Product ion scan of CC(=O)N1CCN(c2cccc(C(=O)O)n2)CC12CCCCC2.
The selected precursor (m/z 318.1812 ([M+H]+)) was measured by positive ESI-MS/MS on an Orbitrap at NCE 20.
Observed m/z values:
86.060 40
95.085 9
165.066 25
206.093 60
207.077 16
224.103 100
233.129 21
318.182 56
